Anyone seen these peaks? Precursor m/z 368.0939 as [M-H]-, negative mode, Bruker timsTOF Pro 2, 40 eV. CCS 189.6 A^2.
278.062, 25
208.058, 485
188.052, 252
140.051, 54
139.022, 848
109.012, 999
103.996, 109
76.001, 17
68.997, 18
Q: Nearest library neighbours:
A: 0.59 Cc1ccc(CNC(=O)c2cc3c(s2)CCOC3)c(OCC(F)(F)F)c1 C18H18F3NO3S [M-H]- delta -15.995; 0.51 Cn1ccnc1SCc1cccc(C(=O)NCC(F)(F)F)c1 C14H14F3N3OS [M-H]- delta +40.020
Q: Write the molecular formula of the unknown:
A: C18H18F3NO2S
Q: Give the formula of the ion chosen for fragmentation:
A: C18H17F3NO2S-
Q: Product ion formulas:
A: 208.058 C11H8F2NO-, 139.022 C7H7OS-, 109.012 C6H5S-
Q: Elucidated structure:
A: O=C(NC(CCc1ccccc1)C(F)(F)F)c1cc2c(s1)CCOC2
